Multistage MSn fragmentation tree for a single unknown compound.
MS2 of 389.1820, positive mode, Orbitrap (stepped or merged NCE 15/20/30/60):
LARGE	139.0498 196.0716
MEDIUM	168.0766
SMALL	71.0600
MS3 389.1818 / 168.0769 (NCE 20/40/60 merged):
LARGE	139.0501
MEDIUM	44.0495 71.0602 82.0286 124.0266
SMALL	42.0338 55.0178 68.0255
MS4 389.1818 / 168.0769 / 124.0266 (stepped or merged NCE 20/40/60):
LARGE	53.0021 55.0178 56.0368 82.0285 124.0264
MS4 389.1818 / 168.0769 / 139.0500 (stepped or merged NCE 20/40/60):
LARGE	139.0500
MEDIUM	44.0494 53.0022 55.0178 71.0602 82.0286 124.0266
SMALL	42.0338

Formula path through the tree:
C19H25N4O5+, minus C12H15NO3 gives C7H10N3O2+, minus C2H6N gives C5H4N2O2+
C19H25N4O5+, minus C12H15NO3 gives C7H10N3O2+, minus CH3N gives C6H7N2O2+
1. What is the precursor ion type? [M+H]+
2. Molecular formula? C19H24N4O5
3. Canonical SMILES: CCCCOC(=O)c1ccc(NC(=O)CNC(=O)c2cn(C)nc2OC)cc1
